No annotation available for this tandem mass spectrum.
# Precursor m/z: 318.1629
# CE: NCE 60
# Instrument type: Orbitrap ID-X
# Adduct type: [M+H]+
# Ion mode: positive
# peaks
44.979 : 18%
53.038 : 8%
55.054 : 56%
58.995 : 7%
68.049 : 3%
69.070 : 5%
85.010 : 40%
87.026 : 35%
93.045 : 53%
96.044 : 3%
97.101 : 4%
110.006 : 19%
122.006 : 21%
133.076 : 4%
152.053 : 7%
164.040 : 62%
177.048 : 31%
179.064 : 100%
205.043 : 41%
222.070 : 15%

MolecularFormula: C17H23N3OS. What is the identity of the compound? 4-ETHYL-N-(4-METHYLCYCLOHEXYL)-2-(1H-PYRROL-1-YL)-1,3-THIAZOLE-5-CARBOXAMIDE. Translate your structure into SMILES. CCc1nc(-n2cccc2)sc1C(=O)NC1CCC(C)CC1.
